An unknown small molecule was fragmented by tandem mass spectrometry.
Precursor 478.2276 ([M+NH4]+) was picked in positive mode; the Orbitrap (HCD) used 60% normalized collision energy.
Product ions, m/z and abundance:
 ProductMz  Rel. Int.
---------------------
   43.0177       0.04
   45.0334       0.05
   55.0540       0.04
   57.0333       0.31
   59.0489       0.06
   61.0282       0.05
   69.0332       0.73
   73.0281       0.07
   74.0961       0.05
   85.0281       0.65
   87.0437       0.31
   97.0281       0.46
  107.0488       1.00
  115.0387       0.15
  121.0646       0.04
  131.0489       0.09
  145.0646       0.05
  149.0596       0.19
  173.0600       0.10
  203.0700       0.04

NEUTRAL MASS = 460.1945
PRECURSOR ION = C21H36NO11+
FRAGMENTS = 107.0488 C7H7O+; 97.0281 C5H5O2+; 85.0281 C4H5O2+; 69.0332 C4H5O+; 57.0333 C3H5O+
DIAGNOSTIC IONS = 107.0488 = hydroxybenzyl
FORMULA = C21H32O11
RDBE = 6
CLASS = Lipids and lipid-like molecules > Fatty Acyls > Fatty acyl glycosides
NP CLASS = Shikimates and Phenylpropanoids > Phenylethanoids (C6-C2)
GROUPS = phenol; alcohol; glycoside; benzene ring
SMILES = CC(CCc1ccc(O)cc1)OC1OC(COC2OCC(O)(CO)C2O)C(O)C(O)C1O
